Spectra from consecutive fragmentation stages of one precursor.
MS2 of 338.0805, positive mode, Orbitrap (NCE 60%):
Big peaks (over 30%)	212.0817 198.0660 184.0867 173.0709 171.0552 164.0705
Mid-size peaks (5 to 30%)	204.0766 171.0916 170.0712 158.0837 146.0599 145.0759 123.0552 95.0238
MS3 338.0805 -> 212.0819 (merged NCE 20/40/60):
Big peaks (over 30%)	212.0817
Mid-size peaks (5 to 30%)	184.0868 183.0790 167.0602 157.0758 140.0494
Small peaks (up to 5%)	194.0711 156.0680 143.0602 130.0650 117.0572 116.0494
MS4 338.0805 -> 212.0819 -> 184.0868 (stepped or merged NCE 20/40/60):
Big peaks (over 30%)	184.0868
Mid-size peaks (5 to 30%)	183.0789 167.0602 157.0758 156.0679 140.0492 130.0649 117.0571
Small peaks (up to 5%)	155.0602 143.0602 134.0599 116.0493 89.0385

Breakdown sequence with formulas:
C14H16N3O5S+ -(C2H6O4S)-> C12H10N3O+ -(CO)-> C11H10N3+
- What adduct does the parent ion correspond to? [M+H]+
- Elemental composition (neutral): C14H15N3O5S
- Compound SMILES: c1ccc(-n2ccc(C(=O)O)n2)cc1NC(=O)C(C)S(C)(=O)=O
- Can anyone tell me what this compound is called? 1-[3-(2-methanesulfonylpropanamido)phenyl]-1H-pyrazole-3-carboxylic acid
